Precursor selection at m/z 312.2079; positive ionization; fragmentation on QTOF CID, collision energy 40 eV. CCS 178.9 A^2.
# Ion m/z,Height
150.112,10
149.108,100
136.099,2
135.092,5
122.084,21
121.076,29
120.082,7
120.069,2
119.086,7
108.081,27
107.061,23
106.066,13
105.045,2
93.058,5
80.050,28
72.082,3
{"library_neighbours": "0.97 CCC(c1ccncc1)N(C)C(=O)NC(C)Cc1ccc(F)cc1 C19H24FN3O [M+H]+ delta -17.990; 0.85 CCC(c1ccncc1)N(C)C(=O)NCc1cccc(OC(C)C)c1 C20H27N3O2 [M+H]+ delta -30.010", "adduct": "[M+H]+", "candidate_formulas": "C17H30NO2P (-2.5 ppm), C19H25N3O (+2.8 ppm), C13H27F2N3O3 (-4.6 ppm), C15H31ClFNO2 (-6.8 ppm), C16H29N3OS (-8.1 ppm); 15 CHNOPSFCl formulas within 10 ppm", "formula": "C19H25N3O", "fragments": "149.108 C9H13N2+; 121.076 C7H9N2+; 80.050 C5H6N+", "groups": "urea; benzene ring; pyridine", "smiles": "c1(CCNC(=O)N(C)C(CC)c2ccncc2)cccc(C)c1"}
